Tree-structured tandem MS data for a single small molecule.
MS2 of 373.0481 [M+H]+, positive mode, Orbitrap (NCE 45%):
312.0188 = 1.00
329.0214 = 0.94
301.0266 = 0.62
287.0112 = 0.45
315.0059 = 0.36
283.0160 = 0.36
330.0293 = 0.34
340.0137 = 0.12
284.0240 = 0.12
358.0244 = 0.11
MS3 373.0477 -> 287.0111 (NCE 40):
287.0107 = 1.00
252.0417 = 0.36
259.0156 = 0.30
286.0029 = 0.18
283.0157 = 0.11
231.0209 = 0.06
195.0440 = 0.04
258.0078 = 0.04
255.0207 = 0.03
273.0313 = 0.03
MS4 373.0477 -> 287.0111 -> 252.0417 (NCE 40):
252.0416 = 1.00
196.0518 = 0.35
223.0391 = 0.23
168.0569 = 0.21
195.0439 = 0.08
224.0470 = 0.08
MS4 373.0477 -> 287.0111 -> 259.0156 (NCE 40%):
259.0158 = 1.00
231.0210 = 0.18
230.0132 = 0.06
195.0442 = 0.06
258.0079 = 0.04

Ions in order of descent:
C19H14ClO6+ -(C4H6O2)-> C15H8ClO4+ -(Cl)-> C15H8O4+
C19H14ClO6+ -(C4H6O2)-> C15H8ClO4+ -(CO)-> C14H8ClO3+
1. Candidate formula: C19H13ClO6
2. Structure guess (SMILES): o1c2ccc(Cl)c(OC)c2c(=O)c2c(OC)c3c(cc12)OC1OC=CC31
3. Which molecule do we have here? Austocystin A
4. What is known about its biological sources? Aspergillus ustus
